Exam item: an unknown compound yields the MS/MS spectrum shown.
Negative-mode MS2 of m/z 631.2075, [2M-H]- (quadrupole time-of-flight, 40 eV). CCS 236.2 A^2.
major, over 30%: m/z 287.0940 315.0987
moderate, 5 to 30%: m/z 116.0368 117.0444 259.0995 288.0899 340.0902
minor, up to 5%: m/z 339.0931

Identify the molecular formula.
C17H12N6O
Structure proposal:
O=C(Nc1cnc2ccccc2c1)c1cccc(-n2cnnn2)c1
